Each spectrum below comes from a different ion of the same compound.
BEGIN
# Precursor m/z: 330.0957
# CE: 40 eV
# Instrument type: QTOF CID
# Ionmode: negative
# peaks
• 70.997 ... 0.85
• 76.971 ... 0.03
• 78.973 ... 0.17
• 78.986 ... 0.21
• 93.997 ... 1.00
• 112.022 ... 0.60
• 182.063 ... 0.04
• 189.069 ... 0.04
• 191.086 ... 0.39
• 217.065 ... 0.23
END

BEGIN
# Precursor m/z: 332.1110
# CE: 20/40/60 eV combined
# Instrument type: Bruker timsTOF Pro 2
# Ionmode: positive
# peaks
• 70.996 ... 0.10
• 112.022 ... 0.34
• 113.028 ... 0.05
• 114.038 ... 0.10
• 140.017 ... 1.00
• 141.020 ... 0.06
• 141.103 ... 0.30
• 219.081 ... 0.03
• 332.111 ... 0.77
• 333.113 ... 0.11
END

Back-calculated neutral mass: 331.1030 from 330.0957 as [M-H]-; 331.1037 from 332.1110 as [M+H]+.
Which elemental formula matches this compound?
C13H21N3O3S2
Which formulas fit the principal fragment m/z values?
from the [M+H]+ precursor, 219.081 C8H15N2O3S+, 141.103 C7H13N2O+, 140.017 C6H6NOS+, 114.038 C5H8NS+, 112.022 C5H6NS+
Putative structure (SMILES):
C(NS(C)(=O)=O)C1CCCCN1C(=O)c1sc(C)nc1C
